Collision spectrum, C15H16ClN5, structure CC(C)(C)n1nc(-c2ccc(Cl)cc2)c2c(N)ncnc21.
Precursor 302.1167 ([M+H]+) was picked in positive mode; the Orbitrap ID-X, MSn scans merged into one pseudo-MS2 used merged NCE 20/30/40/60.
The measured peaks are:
LOW:
193.051 [C11H5N4+]
MID:
229.028 [C11H6ClN4+], 219.043, 211.062, 177.022, 174.011
HIGH:
302.118 [C15H17ClN5+], 246.054 [C11H9ClN5+]
